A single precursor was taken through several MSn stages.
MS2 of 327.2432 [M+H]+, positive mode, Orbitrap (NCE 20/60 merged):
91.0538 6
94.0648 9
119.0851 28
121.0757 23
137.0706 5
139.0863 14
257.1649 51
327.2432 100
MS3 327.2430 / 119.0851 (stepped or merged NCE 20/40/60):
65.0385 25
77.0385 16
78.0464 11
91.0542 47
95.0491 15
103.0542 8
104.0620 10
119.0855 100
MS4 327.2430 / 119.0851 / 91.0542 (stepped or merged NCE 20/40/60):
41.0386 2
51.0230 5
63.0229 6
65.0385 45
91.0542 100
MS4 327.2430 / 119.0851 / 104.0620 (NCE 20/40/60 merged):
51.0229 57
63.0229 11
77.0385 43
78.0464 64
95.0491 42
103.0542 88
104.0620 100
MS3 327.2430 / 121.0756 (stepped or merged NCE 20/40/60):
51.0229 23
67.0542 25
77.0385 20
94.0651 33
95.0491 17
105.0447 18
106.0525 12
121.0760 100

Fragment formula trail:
C21H31N2O+, minus C12H20N2O gives C9H11+, minus C2H4 gives C7H7+
C21H31N2O+, minus C12H20N2O gives C9H11+, minus CH3 gives C8H8+
C21H31N2O+, minus C14H22O gives C7H9N2+
Question: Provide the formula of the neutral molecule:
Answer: C21H30N2O
Question: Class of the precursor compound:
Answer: Ethers
Question: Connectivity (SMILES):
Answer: CCC(CC)Nc1cc(C)nc(Oc2c(C)cc(C)cc2C)c1C
